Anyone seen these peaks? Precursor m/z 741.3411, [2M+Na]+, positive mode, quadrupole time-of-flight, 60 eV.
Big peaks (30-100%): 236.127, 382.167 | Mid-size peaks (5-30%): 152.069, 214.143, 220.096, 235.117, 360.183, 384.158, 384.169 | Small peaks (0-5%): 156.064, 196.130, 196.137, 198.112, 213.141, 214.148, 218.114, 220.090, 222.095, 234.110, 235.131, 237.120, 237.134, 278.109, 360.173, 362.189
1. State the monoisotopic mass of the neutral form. 359.1766
2. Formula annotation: C17H29NO5S
3. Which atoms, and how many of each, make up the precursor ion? C34H58N2NaO10S2+
4. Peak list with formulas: 382.167 C17H29NNaO5S+; 214.143 C11H20NO3+; 152.069 C6H11NNaO2+
5. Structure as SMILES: CC(C)C(C(=O)N1CCC(C)(C(=O)O)C1)S(=O)(=O)C1CCCCC1
